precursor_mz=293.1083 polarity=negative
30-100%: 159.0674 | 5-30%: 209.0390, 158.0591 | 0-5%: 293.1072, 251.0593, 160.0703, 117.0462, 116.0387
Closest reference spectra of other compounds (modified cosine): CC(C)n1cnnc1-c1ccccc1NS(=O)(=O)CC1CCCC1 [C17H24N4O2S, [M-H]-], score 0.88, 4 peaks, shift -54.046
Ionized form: [M-H]-
Molecular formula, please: C13H18N4O2S
Which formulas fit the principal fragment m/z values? 251.0593 C10H11N4O2S-, 159.0674 C8H7N4-
Enter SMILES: CCS(=O)(=O)Nc1ccccc1-c1nncn1C(C)C
Assigned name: N-{2-[4-(propan-2-yl)-4H-1,2,4-triazol-3-yl]phenyl}ethane-1-sulfonamide
MS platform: Bruker timsTOF Pro 2
Energy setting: 40 eV
Collision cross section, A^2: 165.4
